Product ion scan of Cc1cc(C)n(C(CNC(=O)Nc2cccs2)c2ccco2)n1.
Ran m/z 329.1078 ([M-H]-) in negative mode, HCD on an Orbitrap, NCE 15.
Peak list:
41.998 (100, CNO-), 141.012 (57, C5H5N2OS-), 329.107 (20, C16H17N4O2S-), 98.007 (12, C4H4NS-), 233.039 (2, C11H9N2O2S-)
